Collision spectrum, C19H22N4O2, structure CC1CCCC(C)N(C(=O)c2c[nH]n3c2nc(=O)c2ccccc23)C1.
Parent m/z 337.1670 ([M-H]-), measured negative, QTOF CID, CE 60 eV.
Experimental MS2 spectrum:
Intense, over 30%:
183.0440,210.0313 [C11H4N3O2-]
Moderate, 5 to 30%:
65.9977,90.0088,155.0486,156.0328
Faint, up to 5%:
209.0471 [C11H5N4O-],239.0565 [C12H7N4O2-]
Ion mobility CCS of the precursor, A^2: 181.8
